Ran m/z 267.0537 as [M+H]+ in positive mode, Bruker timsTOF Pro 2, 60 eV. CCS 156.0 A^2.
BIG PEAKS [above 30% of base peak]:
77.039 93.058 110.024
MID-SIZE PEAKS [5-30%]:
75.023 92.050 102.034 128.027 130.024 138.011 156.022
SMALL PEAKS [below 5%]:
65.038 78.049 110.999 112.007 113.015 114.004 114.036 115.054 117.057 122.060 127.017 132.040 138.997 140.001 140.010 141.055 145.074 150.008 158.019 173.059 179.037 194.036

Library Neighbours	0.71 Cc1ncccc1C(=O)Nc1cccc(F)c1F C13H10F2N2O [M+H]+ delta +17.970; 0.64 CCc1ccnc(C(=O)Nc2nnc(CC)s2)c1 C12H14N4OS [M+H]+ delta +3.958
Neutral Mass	266.0458
Formula	C12H11ClN2O3
Rdbe	8
Smiles	Cc1cc(C(=O)Nc2cc(Cl)cc(C)c2O)no1
Name	N-(5-chloro-2-hydroxy-3-methylphenyl)-5-methyl-1,2-oxazole-3-carboxamide
